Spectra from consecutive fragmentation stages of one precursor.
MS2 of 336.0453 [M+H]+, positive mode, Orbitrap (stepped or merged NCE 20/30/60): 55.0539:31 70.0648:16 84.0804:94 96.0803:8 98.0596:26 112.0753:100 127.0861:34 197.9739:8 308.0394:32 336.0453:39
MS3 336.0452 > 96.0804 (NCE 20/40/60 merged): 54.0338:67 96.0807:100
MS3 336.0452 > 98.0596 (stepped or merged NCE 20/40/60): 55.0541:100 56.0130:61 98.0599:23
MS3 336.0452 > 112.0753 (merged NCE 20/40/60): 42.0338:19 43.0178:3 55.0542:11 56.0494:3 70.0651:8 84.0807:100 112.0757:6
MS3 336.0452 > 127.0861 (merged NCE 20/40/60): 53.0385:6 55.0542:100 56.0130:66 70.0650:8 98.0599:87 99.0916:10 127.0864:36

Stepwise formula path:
C13H15BrN5O+ -(C7H5BrN4O)-> C6H10N+
C13H15BrN5O+ -(C8H7BrN4)-> C5H8NO+
C13H15BrN5O+ -(C7H5BrN4)-> C6H10NO+
What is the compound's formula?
C13H14BrN5O
Putative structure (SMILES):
O=C(Cn1nnc(-c2ccc(Br)cc2)n1)N1CCCC1
Which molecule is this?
5-(4-bromophenyl)-2-[2-oxo-2-(1-pyrrolidinyl)ethyl]-2H-tetraazole
